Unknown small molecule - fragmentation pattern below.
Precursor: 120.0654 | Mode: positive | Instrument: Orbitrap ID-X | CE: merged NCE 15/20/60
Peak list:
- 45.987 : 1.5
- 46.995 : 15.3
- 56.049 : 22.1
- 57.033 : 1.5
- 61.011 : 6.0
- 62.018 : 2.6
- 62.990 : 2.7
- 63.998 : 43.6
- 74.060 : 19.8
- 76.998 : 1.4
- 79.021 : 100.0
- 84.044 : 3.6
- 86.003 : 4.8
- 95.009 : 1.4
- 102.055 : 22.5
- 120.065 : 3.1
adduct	[M+H]+
formula	C4H9NO3
smiles	CC(O)C(N)C(=O)O
